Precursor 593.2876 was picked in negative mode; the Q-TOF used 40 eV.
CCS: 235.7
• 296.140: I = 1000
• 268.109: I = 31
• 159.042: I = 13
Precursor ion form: [2M-H]-
What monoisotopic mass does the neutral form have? 297.1477
Empirical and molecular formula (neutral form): C17H19N3O2
Degrees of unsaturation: 10
Suggested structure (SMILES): O=C(Nc1ccnn1C1CCC1)C1CC1c1cccc(O)c1
